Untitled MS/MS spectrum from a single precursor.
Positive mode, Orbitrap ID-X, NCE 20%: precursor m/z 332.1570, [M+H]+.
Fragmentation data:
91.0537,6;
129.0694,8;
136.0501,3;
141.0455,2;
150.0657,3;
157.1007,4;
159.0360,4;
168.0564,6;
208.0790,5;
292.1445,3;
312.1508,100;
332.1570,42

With [M+H]+ as the ion type, we get M = 332.1570 - 1.0073 = 331.1497.
formula_candidates=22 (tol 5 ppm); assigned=C18H19F2N3O; error=+0.3 ppm; rdbe=10
Explained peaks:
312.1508 C18H19FN3O+, loss of hydrogen fluoride (FH)
168.0564 C7H7FN3O+, loss of C11H13F
159.0360 C6H5F2N2O+, loss of C12H15N
157.1007 C12H13+, loss of C6H7F2N3O
136.0501 C6H6N3O+, loss of C12H14F2
129.0694 C10H9+, loss of C8H11F2N3O
91.0537 C7H7+, loss of C11H13F2N3O; benzyl/tropylium
Likely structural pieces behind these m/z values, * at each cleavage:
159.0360 *C(=O)c1cn(C)nc1C(F)F
157.1007 *CC1(C*)CC(c2ccccc2)C1
129.0694 *C1(*)CC(c2ccccc2)C1
91.0537 *C(*)c1ccccc1
Answer: C18H19F2N3O, c1cccc(C2CC3(C2)CN(C(=O)c2cn(C)nc2C(F)F)C3)c1
